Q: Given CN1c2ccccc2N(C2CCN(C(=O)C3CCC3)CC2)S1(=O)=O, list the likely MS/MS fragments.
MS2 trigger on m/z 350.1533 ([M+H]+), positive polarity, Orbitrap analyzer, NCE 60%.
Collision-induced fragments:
159.0915; 46.0 (C10H11N2+)
147.0915; 23.2 (C9H11N2+)
120.0679; 27.9 (C7H8N2+)
119.0601; 40.8 (C7H7N2+)
84.0804; 66.6 (C5H10N+)
82.0648; 37.0 (C5H8N+)
56.0492; 16.5 (C3H6N+)
55.0539; 100.0 (C4H7+)
